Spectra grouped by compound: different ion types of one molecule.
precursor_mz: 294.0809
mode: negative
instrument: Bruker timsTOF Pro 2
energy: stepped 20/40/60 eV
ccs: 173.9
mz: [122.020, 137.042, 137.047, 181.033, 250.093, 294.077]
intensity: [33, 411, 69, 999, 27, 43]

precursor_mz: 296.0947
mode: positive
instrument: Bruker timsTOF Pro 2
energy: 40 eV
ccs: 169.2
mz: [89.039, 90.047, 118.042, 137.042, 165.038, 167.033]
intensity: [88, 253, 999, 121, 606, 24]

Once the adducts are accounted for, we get 295.0882 from 294.0809 as [M-H]-; 295.0874 from 296.0947 as [M+H]+.
{"formula": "C14H17NO4S", "fragments": "from the [M+H]+ precursor, 165.038 C9H9OS+; 137.042 C8H9S+; 118.042 C8H6O+; 90.047 C7H6+; 89.039 C7H5+", "smiles": "CSCc1ccc(C(=O)N2CCOCC2C(=O)O)cc1"}
